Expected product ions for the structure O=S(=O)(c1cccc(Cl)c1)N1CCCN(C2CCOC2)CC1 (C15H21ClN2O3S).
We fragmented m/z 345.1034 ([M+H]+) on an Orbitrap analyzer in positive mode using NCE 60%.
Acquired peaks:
41.038 [166] C3H5+,
43.054 [229] C3H7+,
44.049 [197] C2H6N+,
56.049 [149] C3H6N+,
58.065 [337] C3H8N+,
68.049 [163] C4H6N+,
69.057 [202] C4H7N+,
70.065 [870] C4H8N+,
71.049 [1000] C4H7O+,
71.073 [180] C4H9N+,
82.065 [176] C5H8N+,
84.080 [242] C5H10N+,
99.091 [314] C5H11N2+,
111.091 [378] C6H11N2+,
112.075 [187] C6H10NO+,
113.083 [628] C6H11NO+,
113.107 [703] C6H13N2+,
114.091 [185] C6H12NO+,
128.107 [181] C7H14NO+,
174.962 [225] C6H4ClO2S+
